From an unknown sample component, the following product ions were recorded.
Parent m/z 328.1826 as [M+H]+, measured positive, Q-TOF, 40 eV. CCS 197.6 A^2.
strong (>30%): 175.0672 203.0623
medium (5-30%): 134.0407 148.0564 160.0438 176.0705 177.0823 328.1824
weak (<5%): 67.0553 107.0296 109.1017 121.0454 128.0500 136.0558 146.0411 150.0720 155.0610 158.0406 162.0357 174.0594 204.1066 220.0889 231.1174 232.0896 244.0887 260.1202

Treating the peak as [M+H]+ leaves a neutral of 328.1826 - 1.0073 = 327.1753 Da.
29 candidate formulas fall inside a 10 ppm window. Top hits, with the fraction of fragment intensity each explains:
C11H24ClF2N7 +1.1 ppm, 59%
C13H30ClN3O2S +1.8 ppm, 65%
C19H22FN3O +1.9 ppm, 86%
C12H30N3O3PS +2.4 ppm, 71%
C9H20F3N9O +3.2 ppm, 68%
m/z 107.0296 fits C19H22FN3O (as C7H4F+) and rules out C12H30N3O3PS.
Most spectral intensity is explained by C19H22FN3O; it sits at +1.9 ppm with RDBE 10.
Main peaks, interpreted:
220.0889 C11H11FN3O+, loss of C8H12
203.0623 C11H8FN2O+, loss of C8H15N
177.0823 C10H10FN2+, loss of C9H13NO
175.0672 C10H8FN2+, loss of C9H15NO
174.0594 C10H7FN2+, loss of C9H16NO
162.0357 C9H5FNO+, loss of C10H18N2
160.0438 C9H5FN2+, loss of C10H18NO
148.0564 C9H7FN+, loss of C10H16N2O
134.0407 C8H5FN+, loss of C11H18N2O
Final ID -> Cn1cc(-c2ccc(F)c(C(=O)NC3CC3C3CCCC3)c2)cn1 | C19H22FN3O
